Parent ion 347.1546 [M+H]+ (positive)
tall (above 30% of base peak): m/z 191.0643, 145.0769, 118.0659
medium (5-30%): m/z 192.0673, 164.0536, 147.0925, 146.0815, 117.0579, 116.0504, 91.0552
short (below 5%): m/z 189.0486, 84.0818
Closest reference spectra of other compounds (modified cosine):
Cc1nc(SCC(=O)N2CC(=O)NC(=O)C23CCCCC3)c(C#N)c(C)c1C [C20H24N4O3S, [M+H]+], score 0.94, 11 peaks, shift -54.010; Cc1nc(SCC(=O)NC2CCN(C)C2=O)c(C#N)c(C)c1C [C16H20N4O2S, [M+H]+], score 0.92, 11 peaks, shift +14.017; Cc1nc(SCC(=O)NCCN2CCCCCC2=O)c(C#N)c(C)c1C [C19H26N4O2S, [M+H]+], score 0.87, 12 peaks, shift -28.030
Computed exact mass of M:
346.1463
Determine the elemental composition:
C17H22N4O2S
Substructure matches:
amide, nitrile, thioether, pyridine, piperidine
Structure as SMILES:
Cc1nc(SCC(=O)N2CCCC(C(N)=O)C2)c(C#N)c(C)c1C
Identify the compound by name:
1-{2-[(3-cyano-4,5,6-trimethylpyridin-2-yl)sulfanyl]acetyl}piperidine-3-carboxamide
Which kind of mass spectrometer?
Bruker timsTOF Pro 2
CE:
60 eV
CCS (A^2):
184.0
